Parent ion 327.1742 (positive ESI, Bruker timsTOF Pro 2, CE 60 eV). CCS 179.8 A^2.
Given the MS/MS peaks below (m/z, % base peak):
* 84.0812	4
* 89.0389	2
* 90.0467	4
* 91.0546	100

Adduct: [M+H]+
Formula: C16H26N2O3S
Groups: alcohol, tertiary amine, sulfonamide, benzene ring, piperidine
Smiles: c1ccc(CN2CCCCC2C(C)O)cc1S(=O)(=O)N(C)C
Name: 3-{[2-(1-hydroxyethyl)piperidin-1-yl]methyl}-N,N-dimethylbenzene-1-sulfonamide
